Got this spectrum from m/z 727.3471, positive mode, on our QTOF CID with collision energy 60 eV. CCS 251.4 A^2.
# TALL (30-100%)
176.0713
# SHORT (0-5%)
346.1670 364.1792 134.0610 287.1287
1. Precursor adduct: [2M+H]+
2. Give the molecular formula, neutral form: C20H21N5O2
3. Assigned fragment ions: 176.0713 C10H10NO2+
4. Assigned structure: [nH]1nc(CC)nc1-c1ccccc1NC(=O)c1ccc(CNC(C)=O)cc1
5. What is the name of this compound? 4-(acetamidomethyl)-N-[2-(3-ethyl-1H-1,2,4-triazol-5-yl)phenyl]benzamide
